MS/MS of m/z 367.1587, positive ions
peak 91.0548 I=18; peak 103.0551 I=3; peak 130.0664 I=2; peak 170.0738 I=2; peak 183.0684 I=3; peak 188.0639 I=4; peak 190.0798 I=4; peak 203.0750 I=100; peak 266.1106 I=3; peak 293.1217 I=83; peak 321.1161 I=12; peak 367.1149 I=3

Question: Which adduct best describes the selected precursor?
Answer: [M+H]+
Question: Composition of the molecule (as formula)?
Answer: C17H20F2N4O3
Question: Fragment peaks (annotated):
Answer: 321.1161 C15H15F2N4O2+, 293.1217 C14H15F2N4O+, 203.0750 C7H9F2N4O+
Question: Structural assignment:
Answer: CCOC(C(=O)N1CCn2c(nn(CC(F)F)c2=O)C1)c1ccccc1
Question: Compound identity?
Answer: 2-(2,2-difluoroethyl)-7-(2-ethoxy-2-phenylacetyl)-2H,3H,5H,6H,7H,8H-[1,2,4]triazolo[4,3-a]pyrazin-3-one
Question: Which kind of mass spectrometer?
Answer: Bruker timsTOF Pro 2
Question: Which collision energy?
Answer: stepped 20/40/60 eV
Question: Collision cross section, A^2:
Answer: 180.5
